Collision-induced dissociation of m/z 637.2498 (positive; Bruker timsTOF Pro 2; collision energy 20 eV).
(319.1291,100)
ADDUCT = [2M+H]+
FORMULA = C16H18N2O5
